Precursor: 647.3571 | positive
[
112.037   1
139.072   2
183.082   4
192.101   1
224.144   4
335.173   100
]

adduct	[2M+Na]+
neutral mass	312.1838
formula	C19H24N2O2
fragments	335.173 C19H24N2NaO2+
smiles	CN(CC(=O)Nc1cccc2ccccc12)C(=O)CC(C)(C)C
name	N,3,3-trimethyl-N-{[(naphthalen-1-yl)carbamoyl]methyl}butanamide
instrument	Bruker timsTOF Pro 2
collision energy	60 eV
ccs	251.2
